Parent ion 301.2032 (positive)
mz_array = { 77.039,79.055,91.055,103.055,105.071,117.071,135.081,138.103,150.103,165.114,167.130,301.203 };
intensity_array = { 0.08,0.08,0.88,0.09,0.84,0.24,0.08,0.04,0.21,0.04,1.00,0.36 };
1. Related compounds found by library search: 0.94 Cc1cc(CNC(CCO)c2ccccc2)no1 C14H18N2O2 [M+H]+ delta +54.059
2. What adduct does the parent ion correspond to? [M+H]+
3. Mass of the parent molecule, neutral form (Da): 300.1950
4. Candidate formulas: C15H29N2O2P (-2.5 ppm), C17H24N4O (+3.0 ppm), C16H29ClN2O (-3.1 ppm), C11H26F2N4O3 (-4.6 ppm), C17H32S2 (+4.6 ppm); 11 CHNOPSFCl formulas within 10 ppm
5. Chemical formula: C17H24N4O
6. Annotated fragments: 167.130 C8H15N4+, 105.071 C8H9+, 91.055 C7H7+
7. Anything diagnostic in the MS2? 91.055 = benzyl/tropylium; 77.039 = phenyl
8. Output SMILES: Cc1cc(CNC(CCO)c2ccccc2)nc(N(C)C)n1
9. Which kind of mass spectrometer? Bruker timsTOF Pro 2
10. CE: stepped 20/40/60 eV
11. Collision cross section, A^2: 173.1
